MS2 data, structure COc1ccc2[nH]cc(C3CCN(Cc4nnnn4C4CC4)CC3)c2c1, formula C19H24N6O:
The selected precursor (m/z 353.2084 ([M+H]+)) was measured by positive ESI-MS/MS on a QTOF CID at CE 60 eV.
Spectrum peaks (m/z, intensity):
200.108	32
185.084	36
184.077	19
172.077	100
169.089	19
168.082	16
160.076	20
157.089	28
157.053	17
154.067	21
145.066	21
115.055	28
Ion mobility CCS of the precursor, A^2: 193.7
